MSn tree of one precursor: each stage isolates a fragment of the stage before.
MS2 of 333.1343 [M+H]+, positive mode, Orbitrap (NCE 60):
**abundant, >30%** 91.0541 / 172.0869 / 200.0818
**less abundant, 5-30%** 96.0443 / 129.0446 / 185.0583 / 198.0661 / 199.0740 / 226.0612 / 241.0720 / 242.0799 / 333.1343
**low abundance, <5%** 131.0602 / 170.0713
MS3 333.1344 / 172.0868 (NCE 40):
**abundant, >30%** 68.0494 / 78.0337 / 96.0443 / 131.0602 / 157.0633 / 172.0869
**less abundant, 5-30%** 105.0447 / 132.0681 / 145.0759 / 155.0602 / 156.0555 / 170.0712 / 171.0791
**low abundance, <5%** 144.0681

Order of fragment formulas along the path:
C19H17N4O2+, minus C9H7NO2 gives C10H10N3+
- Formula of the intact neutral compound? C19H16N4O2
- Structure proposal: Cn1c(C(=O)NCc2ccccc2)cc2c(=O)n3ccccc3nc21
